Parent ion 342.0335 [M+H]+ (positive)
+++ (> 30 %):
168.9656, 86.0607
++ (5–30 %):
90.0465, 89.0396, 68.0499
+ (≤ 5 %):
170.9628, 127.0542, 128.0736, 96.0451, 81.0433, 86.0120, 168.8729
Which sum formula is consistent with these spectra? C14H16BrNO4
Parent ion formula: C14H17BrNO4+
Label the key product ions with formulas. 168.9656 C7H6Br+, 90.0465 C7H6+, 86.0607 C4H8NO+
Record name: methyl (2S,4R)-1-[2-(3-bromophenyl)acetyl]-4-hydroxypyrrolidine-2-carboxylate
Identify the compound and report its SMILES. COC(=O)C1CC(O)CN1C(=O)Cc1cccc(Br)c1
Instrument: Bruker timsTOF Pro 2
Which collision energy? 60 eV
CCS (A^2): 169.1
